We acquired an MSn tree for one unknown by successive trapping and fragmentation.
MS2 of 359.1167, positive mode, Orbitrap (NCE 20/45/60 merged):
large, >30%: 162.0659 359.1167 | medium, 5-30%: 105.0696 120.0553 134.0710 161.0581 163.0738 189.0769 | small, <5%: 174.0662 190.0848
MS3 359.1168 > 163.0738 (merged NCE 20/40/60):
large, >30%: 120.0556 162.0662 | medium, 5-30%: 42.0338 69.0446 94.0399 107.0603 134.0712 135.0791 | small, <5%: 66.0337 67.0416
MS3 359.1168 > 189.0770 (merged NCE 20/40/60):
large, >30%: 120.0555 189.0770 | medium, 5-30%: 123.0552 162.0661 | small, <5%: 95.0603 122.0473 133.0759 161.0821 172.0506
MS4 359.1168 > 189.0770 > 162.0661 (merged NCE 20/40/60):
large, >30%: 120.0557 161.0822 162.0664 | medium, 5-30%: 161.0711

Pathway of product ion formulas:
C17H19N4O3S+ -(C9H10NO2S)-> C8H9N3O+
C17H19N4O3S+ -(C8H10O2S)-> C9H9N4O+ -(CHN)-> C8H8N3O+
Adduct	[M+H]+
Formula	C17H18N4O3S
Smiles	CCc1ccccc1S(=O)(=O)N1CCc2nc3cc[nH]n3c(=O)c2C1
